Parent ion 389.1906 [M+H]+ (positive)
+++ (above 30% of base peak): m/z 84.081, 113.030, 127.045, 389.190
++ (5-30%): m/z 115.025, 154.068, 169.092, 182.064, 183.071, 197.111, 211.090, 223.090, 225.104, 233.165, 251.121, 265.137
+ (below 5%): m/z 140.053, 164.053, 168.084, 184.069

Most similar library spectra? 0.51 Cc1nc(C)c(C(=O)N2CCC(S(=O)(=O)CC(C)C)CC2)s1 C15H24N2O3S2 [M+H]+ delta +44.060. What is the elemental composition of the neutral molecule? C21H28N2O3S. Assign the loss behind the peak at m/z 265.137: C7H8O2. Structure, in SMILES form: COc1ccc(OC2CCN(C(=O)c3sc(C)nc3CC(C)C)CC2)cc1. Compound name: 4-(4-methoxyphenoxy)-1-[2-methyl-4-(2-methylpropyl)-1,3-thiazole-5-carbonyl]piperidine. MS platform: Bruker timsTOF Pro 2. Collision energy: 40 eV. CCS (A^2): 204.0.
